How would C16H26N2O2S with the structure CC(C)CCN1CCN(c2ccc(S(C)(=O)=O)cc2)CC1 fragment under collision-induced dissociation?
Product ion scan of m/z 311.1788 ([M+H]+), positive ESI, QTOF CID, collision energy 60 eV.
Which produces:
masses = [77.0387,91.0545,104.0504,105.0576,106.0652,114.1280,117.0574,118.0657,119.0733,120.0806,130.0647,132.0813,159.0918,182.0276,184.0433,198.0591]
heights = [3,11,8,5,3,3,5,64,100,38,2,5,2,7,4,51]
label = ["C6H5+","","C7H6N+","C7H7N+","C7H8N+","C7H16N+","C8H7N+","C8H8N+","C8H9N+","C8H10N+","C9H8N+","C9H10N+","C10H11N2+","C8H8NO2S+","C8H10NO2S+","C9H12NO2S+"]
Ion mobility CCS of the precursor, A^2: 186.9
